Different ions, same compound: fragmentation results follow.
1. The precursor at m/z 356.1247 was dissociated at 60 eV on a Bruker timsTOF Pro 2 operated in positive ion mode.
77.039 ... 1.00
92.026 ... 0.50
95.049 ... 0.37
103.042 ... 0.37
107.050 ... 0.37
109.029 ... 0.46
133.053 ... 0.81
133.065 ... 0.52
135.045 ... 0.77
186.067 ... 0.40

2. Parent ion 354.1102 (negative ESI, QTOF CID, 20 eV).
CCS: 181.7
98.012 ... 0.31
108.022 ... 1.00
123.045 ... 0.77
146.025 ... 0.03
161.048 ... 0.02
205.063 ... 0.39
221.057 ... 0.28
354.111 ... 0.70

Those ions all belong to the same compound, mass 355.1174 from 356.1247 as [M+H]+, 355.1175 from 354.1102 as [M-H]-.
What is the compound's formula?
C18H17N3O5
Assigned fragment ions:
from the [M-H]- precursor, 123.045 C7H7O2-, 108.022 C4H2N3O-
Q: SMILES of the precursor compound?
COc1ccc(OCC(=O)Nc2nonc2-c2ccc(OC)cc2)cc1
Identify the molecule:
2-(4-methoxyphenoxy)-N-[4-(4-methoxyphenyl)-1,2,5-oxadiazol-3-yl]acetamide
